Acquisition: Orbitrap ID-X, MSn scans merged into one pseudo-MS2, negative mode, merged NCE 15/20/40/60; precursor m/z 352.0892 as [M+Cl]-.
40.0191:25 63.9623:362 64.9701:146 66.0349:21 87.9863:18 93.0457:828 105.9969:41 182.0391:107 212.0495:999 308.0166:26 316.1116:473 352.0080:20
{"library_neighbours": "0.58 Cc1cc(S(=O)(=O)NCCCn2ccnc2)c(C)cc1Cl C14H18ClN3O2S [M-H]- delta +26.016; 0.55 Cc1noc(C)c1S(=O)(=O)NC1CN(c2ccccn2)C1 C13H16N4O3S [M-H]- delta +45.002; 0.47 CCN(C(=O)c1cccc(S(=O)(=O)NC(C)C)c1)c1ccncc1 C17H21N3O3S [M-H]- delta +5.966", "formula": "C16H19N3O2S", "fragments": "316.1116 C16H18N3O2S-, 212.0495 C8H10N3O2S-, 93.0457 C5H5N2-, 64.9701 HO2S-, 63.9623 O2S-", "smiles": "O=S(=O)(CCc1ccccc1)NC1CN(c2ccccn2)C1"}
